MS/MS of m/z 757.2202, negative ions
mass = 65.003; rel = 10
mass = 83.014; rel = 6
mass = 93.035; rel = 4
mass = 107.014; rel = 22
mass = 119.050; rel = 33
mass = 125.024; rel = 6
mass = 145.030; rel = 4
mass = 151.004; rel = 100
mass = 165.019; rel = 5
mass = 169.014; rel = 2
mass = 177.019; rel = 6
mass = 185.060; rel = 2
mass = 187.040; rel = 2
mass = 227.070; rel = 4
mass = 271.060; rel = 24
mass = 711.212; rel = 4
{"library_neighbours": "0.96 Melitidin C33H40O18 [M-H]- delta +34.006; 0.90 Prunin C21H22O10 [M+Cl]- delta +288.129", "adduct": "[M+HCOO]-", "neutral_mass": "712.2215", "formula": "C32H40O18", "precursor_ion": "C33H41O20-", "fragments": "271.060 C15H11O5-, 177.019 C9H5O4-, 151.004 C7H3O4-, 125.024 C6H5O3-, 119.050 C8H7O-, 107.014 C6H3O2-, 83.014 C4H3O2-, 65.003 C4HO-", "name": "Theaflavanoside II", "smiles": "CC1OC(OC2C(Oc3cc(O)c4c(c3)OC(c3ccc(O)cc3)CC4=O)OC(COC3OCC(O)C(O)C3O)C(O)C2O)C(O)C(O)C1O", "instrument": "Orbitrap ID-X", "collision_energy": "NCE 15/20/60 merged"}
